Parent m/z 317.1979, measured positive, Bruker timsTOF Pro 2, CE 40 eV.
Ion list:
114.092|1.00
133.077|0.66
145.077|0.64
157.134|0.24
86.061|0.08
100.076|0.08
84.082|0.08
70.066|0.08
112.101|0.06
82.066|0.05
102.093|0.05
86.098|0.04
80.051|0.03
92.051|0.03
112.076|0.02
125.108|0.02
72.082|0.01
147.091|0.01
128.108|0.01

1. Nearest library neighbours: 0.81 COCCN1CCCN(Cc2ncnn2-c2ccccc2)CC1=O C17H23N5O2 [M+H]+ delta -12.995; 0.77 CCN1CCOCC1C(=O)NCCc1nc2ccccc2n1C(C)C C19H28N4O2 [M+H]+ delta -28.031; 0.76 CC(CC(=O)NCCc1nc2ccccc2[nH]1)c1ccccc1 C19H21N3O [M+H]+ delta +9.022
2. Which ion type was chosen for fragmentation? [M+H]+
3. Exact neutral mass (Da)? 316.1899
4. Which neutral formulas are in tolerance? C12H27F3N4S (-0.7 ppm), C17H24N4O2 (+2.2 ppm), C16H28O6 (+6.4 ppm), C14H28N4O2S (-8.5 ppm), C15H23F3N4 (+9.9 ppm); 18 CHNOPSFCl formulas within 10 ppm
5. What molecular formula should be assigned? C17H24N4O2
6. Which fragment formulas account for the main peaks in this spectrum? 157.134 C8H17N2O+, 145.077 C9H9N2+, 133.077 C8H9N2+, 114.092 C6H12NO+, 100.076 C5H10NO+, 86.061 C4H8NO+, 84.082 C5H10N+, 70.066 C4H8N+
7. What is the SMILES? c1cc2ncc(CN3CCCN(CCOC)C(=O)C3)n2cc1C
